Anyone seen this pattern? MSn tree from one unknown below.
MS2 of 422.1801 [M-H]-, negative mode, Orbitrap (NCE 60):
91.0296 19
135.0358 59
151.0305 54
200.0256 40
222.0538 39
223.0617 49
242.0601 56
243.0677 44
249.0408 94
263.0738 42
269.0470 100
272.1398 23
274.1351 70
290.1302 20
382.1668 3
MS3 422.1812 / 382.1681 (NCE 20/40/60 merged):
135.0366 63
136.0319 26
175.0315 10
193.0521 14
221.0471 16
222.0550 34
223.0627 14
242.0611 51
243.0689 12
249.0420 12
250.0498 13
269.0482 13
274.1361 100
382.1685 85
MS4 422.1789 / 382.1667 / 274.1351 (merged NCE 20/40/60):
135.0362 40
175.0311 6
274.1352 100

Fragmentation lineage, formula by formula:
C20H23F3N5O2-, minus F2H2 gives C20H21FN5O2-
Which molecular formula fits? C20H24F3N5O2. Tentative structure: CC1CCCCN1CC(=O)Nc1ccc(F)c(NC(=O)c2cnn(C)c2C(F)F)c1.
